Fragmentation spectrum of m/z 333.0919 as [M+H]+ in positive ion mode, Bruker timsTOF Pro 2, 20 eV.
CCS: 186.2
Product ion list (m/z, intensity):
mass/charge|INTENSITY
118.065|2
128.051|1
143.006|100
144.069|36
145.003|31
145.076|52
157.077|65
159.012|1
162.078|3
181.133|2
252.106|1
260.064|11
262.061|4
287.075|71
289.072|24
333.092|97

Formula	C16H14ClFN4O
Rdbe	11
Smiles	OCc1cn(-c2ccc(NCc3ccc(F)c(Cl)c3)cc2)nn1
